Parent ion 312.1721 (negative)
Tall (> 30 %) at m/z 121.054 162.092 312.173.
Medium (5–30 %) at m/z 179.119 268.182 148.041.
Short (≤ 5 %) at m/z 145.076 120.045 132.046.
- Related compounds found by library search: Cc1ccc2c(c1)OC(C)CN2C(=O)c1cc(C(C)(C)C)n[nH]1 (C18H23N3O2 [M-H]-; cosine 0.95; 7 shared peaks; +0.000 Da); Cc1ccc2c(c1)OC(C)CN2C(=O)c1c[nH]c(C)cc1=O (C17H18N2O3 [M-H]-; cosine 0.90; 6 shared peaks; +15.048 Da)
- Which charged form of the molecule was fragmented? [M-H]-
- Which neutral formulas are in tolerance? C18H23N3O2 (+1.1 ppm), C12H29Cl2N5 (-2.0 ppm), C11H28FN5S2 (+7.5 ppm), C11H28N3O5P (+8.7 ppm), C15H27N3O2S (-9.6 ppm); 26 CHNOPSFCl formulas within 10 ppm
- Formula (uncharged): C18H23N3O2
- Major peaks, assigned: 268.182 C17H22N3-, 162.092 C10H12NO-, 148.041 C8H6NO2-, 121.054 C7H7NO-
- Identify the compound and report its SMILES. Cc1ccc2c(c1)OC(C)CN2C(=O)c1cc(CC(C)C)n[nH]1
- Instrument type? Bruker timsTOF Pro 2
- Which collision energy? 20/40/60 eV combined
- Collision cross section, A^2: 184.6
